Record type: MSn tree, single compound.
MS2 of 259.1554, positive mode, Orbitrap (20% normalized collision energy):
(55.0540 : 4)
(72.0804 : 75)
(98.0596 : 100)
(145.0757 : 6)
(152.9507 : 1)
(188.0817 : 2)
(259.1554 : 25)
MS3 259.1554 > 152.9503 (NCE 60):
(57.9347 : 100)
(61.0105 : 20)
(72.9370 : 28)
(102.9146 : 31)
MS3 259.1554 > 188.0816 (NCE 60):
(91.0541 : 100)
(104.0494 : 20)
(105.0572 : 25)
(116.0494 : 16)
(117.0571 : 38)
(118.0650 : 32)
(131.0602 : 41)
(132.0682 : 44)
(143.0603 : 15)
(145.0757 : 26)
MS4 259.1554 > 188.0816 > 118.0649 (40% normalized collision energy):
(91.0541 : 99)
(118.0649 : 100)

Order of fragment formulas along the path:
C14H19N4O+ -(C4H9N)-> C10H10N3O+
Q: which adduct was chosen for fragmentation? [M+H]+
What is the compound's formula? C14H18N4O
Resolved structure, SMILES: O=C(NCCc1ccc2cn[nH]c2c1)N1CCCC1
